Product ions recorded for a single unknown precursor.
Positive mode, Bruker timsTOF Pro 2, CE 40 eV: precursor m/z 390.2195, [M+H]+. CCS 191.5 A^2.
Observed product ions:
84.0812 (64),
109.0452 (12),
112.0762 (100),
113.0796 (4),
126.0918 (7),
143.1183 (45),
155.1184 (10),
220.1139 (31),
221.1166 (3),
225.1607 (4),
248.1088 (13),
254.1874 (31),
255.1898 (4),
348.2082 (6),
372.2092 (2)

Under [M+H]+, neutral M equals 390.2195 - 1.0073 = 389.2122 Da.
Within 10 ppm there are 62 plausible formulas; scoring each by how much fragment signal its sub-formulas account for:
C21H28FN3O3 +1.9 ppm, 96%
C11H26F3N9O3 +3.0 ppm, 95%
C15H29FN7O2P +4.6 ppm, 95%
C14H25F2N9O2 +5.9 ppm, 93%
Selected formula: C21H28FN3O3 (error +1.9 ppm, RDBE 9).
Main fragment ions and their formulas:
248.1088 C14H15FNO2+, loss of C7H14N2O
220.1139 C13H15FNO+, loss of C8H14N2O2
143.1183 C7H15N2O+, loss of C14H14FNO2
112.0762 C6H10NO+, loss of C15H19FN2O2
84.0812 C5H10N+, loss of C16H19FN2O3; tetrahydropyridinium (piperidine type)
Cleaved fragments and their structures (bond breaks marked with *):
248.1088 *C(=O)C1CCCN(C(=O)Cc2ccc(F)cc2)C1
220.1139 *C1CCCN(C(=O)Cc2ccc(F)cc2)C1
143.1183 *N1CCCC(NC(C)=O)C1
Assigned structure CC(=O)NC1CCCN(C(=O)C2CCCN(C(=O)Cc3ccc(F)cc3)C2)C1; molecular formula C21H28FN3O3.
Isomers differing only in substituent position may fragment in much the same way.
